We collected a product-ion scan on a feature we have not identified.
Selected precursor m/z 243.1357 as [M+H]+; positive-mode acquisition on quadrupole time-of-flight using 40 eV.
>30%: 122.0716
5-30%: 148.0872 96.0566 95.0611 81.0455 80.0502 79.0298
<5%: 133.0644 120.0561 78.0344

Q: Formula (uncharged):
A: C12H14N6
Q: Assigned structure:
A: n1cccnc1N1CCN(c2ccnnc2)CC1
Q: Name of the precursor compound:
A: 4-[4-(pyrimidin-2-yl)piperazin-1-yl]pyridazine
